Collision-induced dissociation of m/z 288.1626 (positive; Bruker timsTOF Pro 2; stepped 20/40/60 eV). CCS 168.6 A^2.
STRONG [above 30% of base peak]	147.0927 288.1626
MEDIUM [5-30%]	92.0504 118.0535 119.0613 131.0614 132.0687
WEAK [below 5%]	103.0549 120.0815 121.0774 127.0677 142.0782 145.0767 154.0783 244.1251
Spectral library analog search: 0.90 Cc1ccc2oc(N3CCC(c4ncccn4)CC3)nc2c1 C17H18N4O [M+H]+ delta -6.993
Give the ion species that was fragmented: [M+H]+
Mass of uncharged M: 287.1546
Molecular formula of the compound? C15H18FN5
Calculated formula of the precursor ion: C15H19FN5+
Peak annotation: 147.0927 C9H11N2+; 142.0782 C6H9FN3+; 131.0614 C8H7N2+; 119.0613 C7H7N2+; 92.0504 C6H6N+
Candidate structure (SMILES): Cc1nc(C)c(F)c(N2CCC(c3ccncn3)CC2)n1
